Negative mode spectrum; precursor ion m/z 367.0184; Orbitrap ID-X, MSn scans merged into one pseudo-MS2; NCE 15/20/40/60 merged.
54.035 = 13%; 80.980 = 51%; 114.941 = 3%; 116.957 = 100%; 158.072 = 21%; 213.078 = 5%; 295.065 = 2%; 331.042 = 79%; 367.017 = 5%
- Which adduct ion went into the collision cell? [M+Cl]-
- Give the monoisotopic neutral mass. 332.0499
- Formula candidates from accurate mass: C14H13N4O2PS (-2.1 ppm), C15H13ClN4OS (-2.6 ppm), C18H14F2S2 (-4.5 ppm); 51 CHNOPSFCl formulas within 5 ppm
- Neutral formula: C15H13ClN4OS
- Fragment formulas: 331.042 C15H12ClN4OS-; 213.078 C11H9N4O-; 158.072 C9H8N3-; 116.957 C4H2ClS-; 80.980 C4HS-
- Give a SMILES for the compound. Cn1nc(-c2ccncc2)cc1CNC(=O)c1ccc(Cl)s1
